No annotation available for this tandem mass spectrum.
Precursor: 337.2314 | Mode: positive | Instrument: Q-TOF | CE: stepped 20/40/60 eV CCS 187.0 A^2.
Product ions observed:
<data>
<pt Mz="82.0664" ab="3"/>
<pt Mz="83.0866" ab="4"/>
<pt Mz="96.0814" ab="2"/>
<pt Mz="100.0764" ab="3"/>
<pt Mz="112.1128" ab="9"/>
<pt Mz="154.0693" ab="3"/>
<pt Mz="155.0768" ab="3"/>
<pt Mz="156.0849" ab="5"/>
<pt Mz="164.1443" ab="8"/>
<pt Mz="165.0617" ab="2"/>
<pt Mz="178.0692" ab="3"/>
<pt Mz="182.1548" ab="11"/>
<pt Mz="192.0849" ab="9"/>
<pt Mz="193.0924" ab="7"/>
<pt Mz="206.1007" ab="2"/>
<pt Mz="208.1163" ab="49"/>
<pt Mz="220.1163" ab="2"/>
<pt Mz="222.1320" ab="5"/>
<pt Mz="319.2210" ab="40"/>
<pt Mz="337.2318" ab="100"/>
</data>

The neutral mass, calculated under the [M+H]+ assumption, is 337.2314 - 1.0073 = 336.2241 Da.
Neutral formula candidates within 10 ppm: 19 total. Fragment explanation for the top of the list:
C19H32N2OS +1.8 ppm, 96%
C11H28N8O4 +2.3 ppm, 91%
C16H30F2N2O3 +5.0 ppm, 39%
With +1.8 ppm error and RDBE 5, C19H32N2OS fits the fragments better than the alternatives.
Fragment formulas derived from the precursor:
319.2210 C19H31N2S+, loss of water (H2O)
208.1163 C12H18NS+, loss of C7H15NO
193.0924 C11H15NS+, loss of C8H18NO
192.0849 C11H14NS+, loss of C8H19NO
182.1548 C11H20NO+, loss of C8H13NS
164.1443 C11H18N+, loss of C8H15NOS
112.1128 C7H14N+, loss of C12H19NOS
Fragment-to-structure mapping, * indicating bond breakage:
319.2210 *C1(Cc2nc(C(C)(C)C)cs2)CCN(CC2CCCC2)CC1
182.1548 *C1(O)CCN(CC2CCCC2)CC1
164.1443 *C1(*)CCN(CC2CCCC2)CC1
Structure: CC(C)(C)c1csc(CC2(O)CCN(CC3CCCC3)CC2)n1 (C19H32N2OS).
